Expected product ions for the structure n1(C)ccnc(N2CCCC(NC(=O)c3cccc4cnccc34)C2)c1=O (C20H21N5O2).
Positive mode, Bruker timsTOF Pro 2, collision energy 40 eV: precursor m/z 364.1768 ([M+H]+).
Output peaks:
INTENSE [over 30%] at m/z 156.045, 192.113.
MODERATE [5 to 30%] at m/z 128.050, 138.067, 164.082, 239.118.
FAINT [up to 5%] at m/z 126.066, 151.087, 163.087, 173.071.
Ion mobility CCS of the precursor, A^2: 191.6
